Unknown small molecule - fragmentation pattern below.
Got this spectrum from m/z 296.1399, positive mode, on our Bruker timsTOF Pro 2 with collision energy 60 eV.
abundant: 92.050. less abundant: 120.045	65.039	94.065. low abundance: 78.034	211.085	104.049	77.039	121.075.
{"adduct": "[M+H]+", "neutral_mass": "295.1321", "precursor_ion": "C17H18N3O2+", "fragments": "120.045 C7H6NO+; 94.065 C6H8N+; 92.050 C6H6N+; 78.034 C5H4N+", "diagnostic_ions": "77.039 = phenyl", "formula": "C17H17N3O2", "rdbe": "11", "groups": "amide, lactam, benzene ring, pyridine", "smiles": "Cc1ccc(C(=O)Nc2ccc(N3CCCC3=O)cc2)cn1"}
